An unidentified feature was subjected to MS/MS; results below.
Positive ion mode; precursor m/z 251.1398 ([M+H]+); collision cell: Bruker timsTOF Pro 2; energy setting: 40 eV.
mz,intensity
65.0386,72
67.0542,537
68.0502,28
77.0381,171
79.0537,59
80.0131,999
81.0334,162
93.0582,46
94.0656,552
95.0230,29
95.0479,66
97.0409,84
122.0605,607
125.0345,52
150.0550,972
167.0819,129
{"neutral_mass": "250.1317", "precursor_ion": "C13H19N2O3+", "formula": "C13H18N2O3", "smiles": "O=C(NC1CC(CO)C1)c1onc2c1CCCC2"}
